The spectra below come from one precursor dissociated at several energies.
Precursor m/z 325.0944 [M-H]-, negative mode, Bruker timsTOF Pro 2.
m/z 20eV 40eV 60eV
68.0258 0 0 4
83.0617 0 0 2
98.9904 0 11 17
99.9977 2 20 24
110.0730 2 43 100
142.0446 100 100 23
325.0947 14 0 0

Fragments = 142.0446 C5H8N3S-, 99.9977 C2H2N3S-
Formula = C14H16F2N4OS
Smiles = O=C(CCSc1nncn1C(C)C)Nc1cc(F)cc(F)c1
